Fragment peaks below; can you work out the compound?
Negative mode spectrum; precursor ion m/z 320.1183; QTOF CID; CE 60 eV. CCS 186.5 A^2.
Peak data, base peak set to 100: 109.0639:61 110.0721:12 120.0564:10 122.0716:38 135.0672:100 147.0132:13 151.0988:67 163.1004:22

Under [M-H]-, neutral M equals 320.1183 + 1.0073 = 321.1256 Da.
There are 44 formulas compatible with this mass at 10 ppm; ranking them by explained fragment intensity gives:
C14H19N5O2S -1.2 ppm, 100%
C9H20ClN9S +1.5 ppm, 100%
C11H17F2N5O4 +2.2 ppm, 100%
C15H20N3O3P +4.2 ppm, 100%
The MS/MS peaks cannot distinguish C14H19N5O2S from C9H20ClN9S. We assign C14H19N5O2S (-1.2 ppm error, RDBE 8).
The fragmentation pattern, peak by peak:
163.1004 C8H11N4-, loss of C6H7NO2S
151.0988 C7H11N4-, loss of C7H7NO2S
135.0672 C6H7N4-, loss of C8H11NO2S
122.0716 C6H8N3-, loss of C8H10N2O2S
110.0721 C5H8N3-, loss of C9H10N2O2S
Our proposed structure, CCc1n[nH]c(C2CN(C(=O)CCc3cscn3)CCO2)n1, matches the formula C14H19N5O2S.
